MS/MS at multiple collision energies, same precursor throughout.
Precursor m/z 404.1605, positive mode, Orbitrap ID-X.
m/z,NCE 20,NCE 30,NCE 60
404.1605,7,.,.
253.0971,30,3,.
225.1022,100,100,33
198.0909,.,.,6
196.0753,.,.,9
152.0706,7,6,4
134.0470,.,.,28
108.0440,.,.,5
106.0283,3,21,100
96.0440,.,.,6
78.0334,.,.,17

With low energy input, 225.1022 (C14H13N2O+) is the prominent product ion; with high energy input, 106.0283 (C6H4NO+) is.
Which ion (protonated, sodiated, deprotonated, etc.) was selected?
[M+H]+
Annotated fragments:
253.0971 C15H13N2O2+, 225.1022 C14H13N2O+, 134.0470 C7H6N2O+, 106.0283 C6H4NO+, 78.0334 C5H4N+
Formula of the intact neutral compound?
C23H21N3O4
Proposed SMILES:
C(c1ccccc1)C(NC(=O)c1cccnc1)C(=O)Nc1ccc2c(c1)OCCO2
